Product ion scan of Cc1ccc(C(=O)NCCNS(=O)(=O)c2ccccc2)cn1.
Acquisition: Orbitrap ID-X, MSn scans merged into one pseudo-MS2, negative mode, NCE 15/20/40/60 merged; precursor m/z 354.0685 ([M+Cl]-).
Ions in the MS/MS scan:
strong, >30% | 92.0505 [C6H6N-],156.0124 [C6H6NO2S-],318.0914 [C15H16N3O3S-]
medium, 5-30% | 61.9705 [NOS-],63.9623 [O2S-],78.9733 [HNO2S-],79.9811 [H2NO2S-]
weak, <5% | 41.9983 [CNO-]
